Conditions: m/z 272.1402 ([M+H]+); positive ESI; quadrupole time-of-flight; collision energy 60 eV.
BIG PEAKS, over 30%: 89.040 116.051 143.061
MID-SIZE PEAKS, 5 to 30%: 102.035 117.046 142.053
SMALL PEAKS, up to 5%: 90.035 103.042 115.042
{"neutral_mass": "271.1321", "precursor_ion": "C15H18N3O2+", "fragments": "143.061 C9H7N2+, 142.053 C9H6N2+, 90.035 C6H4N+", "formula": "C15H17N3O2", "rdbe": "9", "smiles": "O=C(O)C1CCCN(Cc2ccc3nccnc3c2)C1", "name": "(3R)-1-[(quinoxalin-6-yl)methyl]piperidine-3-carboxylic acid"}
